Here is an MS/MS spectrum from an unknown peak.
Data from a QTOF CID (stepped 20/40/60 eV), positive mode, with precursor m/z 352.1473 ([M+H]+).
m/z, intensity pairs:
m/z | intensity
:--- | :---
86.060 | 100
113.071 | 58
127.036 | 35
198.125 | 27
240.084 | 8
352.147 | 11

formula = C17H19F2N3O3
smiles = CC(C)c1nnc(C2COCCN2C(=O)Cc2cc(F)ccc2F)o1
